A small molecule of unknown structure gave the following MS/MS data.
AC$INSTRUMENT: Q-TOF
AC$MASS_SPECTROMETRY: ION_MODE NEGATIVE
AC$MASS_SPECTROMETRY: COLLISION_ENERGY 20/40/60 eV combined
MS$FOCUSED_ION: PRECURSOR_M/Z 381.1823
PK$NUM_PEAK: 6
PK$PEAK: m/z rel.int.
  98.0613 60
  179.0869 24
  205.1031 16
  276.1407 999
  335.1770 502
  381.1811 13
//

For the [M+HCOO]- case the neutral comes to 381.1823 - 44.9982 = 336.1841 Da.
32 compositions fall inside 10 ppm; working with C21H24N2O2 (+0.9 ppm; RDBE 11).
Going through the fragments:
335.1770 C21H23N2O2-, loss of formic acid from the adduct (CH2O2)
276.1407 C19H18NO-, loss of C3H7NO3
98.0613 C5H8NO-, loss of C17H17NO3
Likely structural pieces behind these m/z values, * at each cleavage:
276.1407 *CC(=O)NCC1CC2c3ccccc3C1c1ccccc12
Identified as 4-amino-3-hydroxy-N-({tetracyclo[6.6.2.0^{2,7}.0^{9,14}]hexadeca-2,4,6,9,11,13-hexaen-15-yl}methyl)butanamide (C21H24N2O2); SMILES: C12c3ccccc3C(CC1CNC(=O)CC(O)CN)c1ccccc12
